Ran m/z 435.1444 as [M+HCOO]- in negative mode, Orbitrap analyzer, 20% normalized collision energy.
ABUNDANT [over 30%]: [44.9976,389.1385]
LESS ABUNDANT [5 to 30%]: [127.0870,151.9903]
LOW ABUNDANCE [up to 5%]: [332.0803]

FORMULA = C19H23ClN4O3
PRECURSOR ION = C20H24ClN4O5-
FRAGMENTS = 389.1385 C19H22ClN4O3-, 151.9903 C7H3ClNO-
RDBE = 10
SMILES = c1cc(Cl)cc2c(N3CCC(C(=O)N(C)CC(=O)NC4CC4)CC3)noc12
